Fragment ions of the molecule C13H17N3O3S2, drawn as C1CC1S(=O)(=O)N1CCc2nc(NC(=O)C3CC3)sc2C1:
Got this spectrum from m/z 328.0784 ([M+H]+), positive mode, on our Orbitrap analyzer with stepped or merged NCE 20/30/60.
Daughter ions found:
[41.0384,42] C3H5+
[69.0332,207] C4H5O+
[100.0212,23] C4H6NS+
[127.0321,750] C5H7N2S+
[128.0399,32] C5H8N2S+
[134.0267,22] C4H8NO2S+
[139.0322,54] C6H7N2S+
[154.0431,22] C6H8N3S+
[155.0509,23] C6H9N3S+
[260.0524,999] C9H14N3O2S2+
[328.0782,542] C13H18N3O3S2+
